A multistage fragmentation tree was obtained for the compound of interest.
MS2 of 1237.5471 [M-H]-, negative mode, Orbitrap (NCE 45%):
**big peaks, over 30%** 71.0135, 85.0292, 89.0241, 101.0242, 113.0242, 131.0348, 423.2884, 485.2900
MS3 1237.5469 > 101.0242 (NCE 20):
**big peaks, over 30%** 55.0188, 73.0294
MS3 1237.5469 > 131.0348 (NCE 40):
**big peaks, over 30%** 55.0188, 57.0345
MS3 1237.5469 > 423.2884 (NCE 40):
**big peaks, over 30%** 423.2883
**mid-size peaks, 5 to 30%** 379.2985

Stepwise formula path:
C57H89O29- -(C53H84O26)-> C4H5O3-
C57H89O29- -(C52H82O25)-> C5H7O4-
Which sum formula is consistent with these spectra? C57H90O29
To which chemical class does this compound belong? Prenol lipids / Terpene glycosides
To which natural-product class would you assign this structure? Terpenoids > Triterpenoids > Oleanane triterpenoids
Proposed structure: CC1OC(OC2C(OC(=O)C34CCC(C)(C)CC3C3=CCC5C6(C)CC(O)C(OC7OC(CO)C(O)C(O)C7O)C(CO)(C(=O)O)C6CCC5(C)C3(C)CC4O)OCC(O)C2O)C(O)C(O)C1OC1OCC(O)C(OC2OCC(O)(CO)C2O)C1O
Title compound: Platyconic acid A
